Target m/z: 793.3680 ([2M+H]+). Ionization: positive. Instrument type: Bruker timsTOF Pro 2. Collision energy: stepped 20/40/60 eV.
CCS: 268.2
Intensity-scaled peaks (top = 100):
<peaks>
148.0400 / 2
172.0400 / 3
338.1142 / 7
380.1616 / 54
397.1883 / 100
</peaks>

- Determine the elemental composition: C21H24N4O4
- Annotate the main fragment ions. 338.1142 C18H16N3O4+, 172.0400 C10H6NO2+
- Inferred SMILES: CC(C)c1cc(C(=O)N2CC3CN(C(=O)c4cccc(C(N)=O)c4)CC3C2)on1
- What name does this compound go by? 3-[(3aR,6aS)-5-[3-(propan-2-yl)-1,2-oxazole-5-carbonyl]-octahydropyrrolo[3,4-c]pyrrole-2-carbonyl]benzamide
